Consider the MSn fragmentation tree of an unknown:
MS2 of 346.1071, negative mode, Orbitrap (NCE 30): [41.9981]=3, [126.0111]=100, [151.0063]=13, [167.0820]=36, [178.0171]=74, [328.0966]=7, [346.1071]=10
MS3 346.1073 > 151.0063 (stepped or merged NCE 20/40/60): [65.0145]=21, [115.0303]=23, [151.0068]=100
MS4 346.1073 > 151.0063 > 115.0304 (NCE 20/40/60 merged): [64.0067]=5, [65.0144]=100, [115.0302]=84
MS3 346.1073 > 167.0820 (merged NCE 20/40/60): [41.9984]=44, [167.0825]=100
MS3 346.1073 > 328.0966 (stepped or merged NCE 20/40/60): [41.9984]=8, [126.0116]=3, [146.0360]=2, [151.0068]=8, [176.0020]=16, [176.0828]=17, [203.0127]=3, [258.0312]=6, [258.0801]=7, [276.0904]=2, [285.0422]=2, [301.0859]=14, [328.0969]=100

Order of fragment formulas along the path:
C16H17ClN5O2- -(C8H6ClN3)-> C8H11N2O2-
C16H17ClN5O2- -(H2O)-> C16H15ClN5O-
Note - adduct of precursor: [M-H]-. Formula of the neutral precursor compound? C16H18ClN5O2. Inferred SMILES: NC(=O)C1(NC(=O)c2cnn(-c3ccc(Cl)cc3)n2)CCCCC1.
